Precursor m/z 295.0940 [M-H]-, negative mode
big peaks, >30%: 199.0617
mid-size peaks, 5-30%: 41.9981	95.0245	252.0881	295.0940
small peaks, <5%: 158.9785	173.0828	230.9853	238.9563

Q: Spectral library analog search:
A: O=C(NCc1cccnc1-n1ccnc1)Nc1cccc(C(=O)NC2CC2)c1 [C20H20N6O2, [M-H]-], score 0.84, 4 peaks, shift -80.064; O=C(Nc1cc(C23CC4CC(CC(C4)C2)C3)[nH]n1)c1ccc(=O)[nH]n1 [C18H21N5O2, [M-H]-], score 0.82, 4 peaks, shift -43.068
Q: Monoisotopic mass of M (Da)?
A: 296.1022
Q: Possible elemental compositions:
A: C19H14F2O (0.0 ppm), C13H22ClFO2S (-0.1 ppm), C14H12N6O2 (-3.0 ppm), C8H17ClN6O4 (+4.4 ppm), C8H17ClF4N4O (-4.8 ppm); 22 CHNOPSFCl formulas within 5 ppm
Q: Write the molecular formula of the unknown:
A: C14H12N6O2
Q: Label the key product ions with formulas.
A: 199.0617 C10H7N4O-; 95.0245 C4H3N2O-; 41.9981 CNO-
Q: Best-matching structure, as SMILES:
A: Cc1nc(-c2cccc(NC(=O)c3ccc(=O)[nH]n3)c2)n[nH]1
Q: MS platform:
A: Orbitrap ID-X
Q: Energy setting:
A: 30% (normalized)
